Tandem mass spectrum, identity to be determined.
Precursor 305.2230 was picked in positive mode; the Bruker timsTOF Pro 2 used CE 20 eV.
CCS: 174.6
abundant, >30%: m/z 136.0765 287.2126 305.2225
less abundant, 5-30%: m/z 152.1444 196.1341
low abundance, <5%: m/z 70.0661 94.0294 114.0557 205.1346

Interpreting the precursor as [M+H]+ gives M = 305.2230 - 1.0073, i.e. 304.2157 Da.
Considering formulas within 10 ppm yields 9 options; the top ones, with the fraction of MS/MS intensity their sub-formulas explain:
C15H29FN2O3 -1.6 ppm, 36%
C18H28N2O2 +2.1 ppm, 100%
C13H29ClN6 +4.9 ppm, 79%
C11H25FN8O +7.2 ppm, 36%
C18H28N2O2 accounts for m/z 287.2126 as C18H27N2O+, something the runner-up C13H29ClN6 cannot do.
Fragment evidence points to C18H28N2O2; deviation +2.1 ppm, 6 rings plus double bonds.
How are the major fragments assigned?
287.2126 C18H27N2O+, loss of water (H2O)
196.1341 C11H18NO2+, loss of C7H11N
152.1444 C10H18N+, loss of C8H11NO2
136.0765 C8H10NO+, loss of C10H19NO
94.0294 C5H4NO+, loss of C13H25NO
It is 2-{1-[1-(propan-2-yl)-1H-pyrrole-2-carbonyl]pyrrolidin-2-yl}cyclohexan-1-ol, C18H28N2O2; SMILES string CC(C)n1cccc1C(=O)N1CCCC1C1CCCCC1O.
